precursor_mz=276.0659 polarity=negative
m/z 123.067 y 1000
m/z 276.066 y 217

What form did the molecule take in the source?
[M-H]-
Monoisotopic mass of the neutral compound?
277.0730
Formula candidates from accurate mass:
C12H12ClN5O (+0.5 ppm), C11H12N5O2P (+1.1 ppm), C8H13FN5O3P (-3.0 ppm), C10H16FN3OS2 (+4.7 ppm); 17 CHNOPSFCl formulas within 5 ppm
Q: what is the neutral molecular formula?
C12H12ClN5O
What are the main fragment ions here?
123.067 C5H7N4-
Please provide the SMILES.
O=C(Nc1ccccc1Cl)N1CCn2cnnc2C1
Which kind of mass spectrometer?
Orbitrap ID-X
Collision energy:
NCE 15%
